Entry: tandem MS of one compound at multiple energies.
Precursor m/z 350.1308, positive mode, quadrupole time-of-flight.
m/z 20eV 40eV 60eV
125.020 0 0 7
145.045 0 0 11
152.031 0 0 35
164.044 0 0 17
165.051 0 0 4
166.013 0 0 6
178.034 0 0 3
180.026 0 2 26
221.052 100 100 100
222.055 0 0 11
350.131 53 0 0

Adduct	[M+H]+
Fragments	221.052 C11H7F2N2O+
Formula	C17H17F2N3O3
Smiles	Cn1cc(C(=O)N2CCC(C(=O)O)CC2)c(-c2ccc(F)cc2F)n1
